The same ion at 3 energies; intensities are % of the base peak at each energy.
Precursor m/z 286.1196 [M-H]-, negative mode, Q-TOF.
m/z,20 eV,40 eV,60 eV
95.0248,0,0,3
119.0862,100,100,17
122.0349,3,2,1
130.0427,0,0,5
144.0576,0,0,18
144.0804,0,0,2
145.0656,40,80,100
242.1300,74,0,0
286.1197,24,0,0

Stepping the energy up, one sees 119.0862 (C9H11-) lose its lead to 145.0656 (C10H9O-).
Which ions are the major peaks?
242.1300 C14H16N3O-, 145.0656 C10H9O-, 119.0862 C9H11-
Determine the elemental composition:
C15H17N3O3
Proposed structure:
Cc1cc(C)cc(CC(=O)Nc2cnn(CC(=O)O)c2)c1
